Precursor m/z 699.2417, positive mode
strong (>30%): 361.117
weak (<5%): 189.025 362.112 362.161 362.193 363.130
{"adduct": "[2M+Na]+", "neutral_mass": "338.1267", "formula": "C19H18N2O4", "instrument": "Bruker timsTOF Pro 2", "collision_energy": "20/40/60 eV combined"}
